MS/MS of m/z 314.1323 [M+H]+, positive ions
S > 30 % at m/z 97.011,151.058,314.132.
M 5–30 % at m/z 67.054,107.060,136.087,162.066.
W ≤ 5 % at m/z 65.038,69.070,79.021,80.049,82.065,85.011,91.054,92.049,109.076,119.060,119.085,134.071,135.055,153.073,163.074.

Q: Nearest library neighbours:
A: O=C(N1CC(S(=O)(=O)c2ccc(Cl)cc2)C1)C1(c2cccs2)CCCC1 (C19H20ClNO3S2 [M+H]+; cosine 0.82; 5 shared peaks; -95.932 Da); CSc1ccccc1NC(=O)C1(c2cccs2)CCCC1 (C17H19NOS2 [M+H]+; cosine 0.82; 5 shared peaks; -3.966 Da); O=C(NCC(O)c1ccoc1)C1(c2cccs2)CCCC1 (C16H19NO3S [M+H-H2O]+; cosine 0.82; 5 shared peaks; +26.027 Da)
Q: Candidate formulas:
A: C17H19N3OS (+0.4 ppm), C9H21ClFN7S (-0.5 ppm), C16H21ClFNO2 (+1.7 ppm), C15H21FNO3P (+2.3 ppm); 16 CHNOPSFCl formulas within 5 ppm
Q: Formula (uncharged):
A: C17H19N3OS
Q: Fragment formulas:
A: 162.066 C8H8N3O+; 151.058 C9H11S+; 107.060 C6H7N2+; 97.011 C5H5S+; 67.054 C5H7+
Q: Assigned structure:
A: O=C(N1CCc2ncncc2C1)C1(c2cccs2)CCCC1
Q: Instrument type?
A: Orbitrap ID-X
Q: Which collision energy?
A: NCE 20/45/60 merged
